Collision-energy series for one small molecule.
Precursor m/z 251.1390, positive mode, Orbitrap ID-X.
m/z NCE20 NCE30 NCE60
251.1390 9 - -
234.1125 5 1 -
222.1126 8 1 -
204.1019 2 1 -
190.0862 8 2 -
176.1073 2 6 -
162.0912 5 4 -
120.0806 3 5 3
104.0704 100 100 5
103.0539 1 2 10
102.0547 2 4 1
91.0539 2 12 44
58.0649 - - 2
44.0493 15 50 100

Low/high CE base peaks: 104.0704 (C4H10NO2+) / 44.0493 (C2H6N+).
1. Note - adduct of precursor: [M+H]+
2. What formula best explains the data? C13H18N2O3
3. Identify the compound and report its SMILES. COC(=O)C(C)NC(=O)C(CN)c1ccccc1
